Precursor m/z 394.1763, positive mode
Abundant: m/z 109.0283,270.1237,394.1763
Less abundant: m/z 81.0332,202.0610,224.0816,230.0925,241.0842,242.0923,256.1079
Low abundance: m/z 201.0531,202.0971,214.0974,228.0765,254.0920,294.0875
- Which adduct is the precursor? [M+H]+
- Exact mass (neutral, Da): 393.1689
- Formula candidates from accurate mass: C12H27ClF3N7S (+0.2 ppm), C22H23N3O4 (+0.4 ppm), C20H28NO5P (-3.8 ppm); 50 CHNOPSFCl formulas within 5 ppm
- Elemental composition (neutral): C22H23N3O4
- Label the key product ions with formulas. 242.0923 C13H12N3O2+, 202.0610 C10H8N3O2+, 109.0283 C6H5O2+
- Into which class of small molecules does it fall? Diazines / Pyrimidines and pyrimidine derivatives
- Which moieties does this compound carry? phenol, benzene ring, pyrimidine
- SMILES: C=C(C)COc1ccc(-c2nc(N)ncc2Oc2ccccc2OCC)c(O)c1
- Which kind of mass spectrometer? Orbitrap ID-X
- Which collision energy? merged NCE 20/45/60
